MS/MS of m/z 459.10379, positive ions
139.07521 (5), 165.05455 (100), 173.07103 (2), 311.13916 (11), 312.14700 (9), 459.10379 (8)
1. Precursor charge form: [M+H]+
2. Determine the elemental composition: C22H22N2O5S2
3. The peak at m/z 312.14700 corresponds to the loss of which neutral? C4H3O2S2
4. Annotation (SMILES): COc1ccc(C(=O)Nc2ccc3c(c2)N(S(=O)(=O)c2cccs2)CCC3)c(OC)c1
5. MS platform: Orbitrap ID-X
6. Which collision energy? NCE 30
